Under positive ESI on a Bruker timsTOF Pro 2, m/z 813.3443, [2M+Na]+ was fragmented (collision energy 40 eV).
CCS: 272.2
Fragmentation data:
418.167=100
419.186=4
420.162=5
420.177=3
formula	C21H25N5OS
precursor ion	C42H50N10NaO2S2+
fragments	418.167 C21H25N5NaOS+
rdbe	12
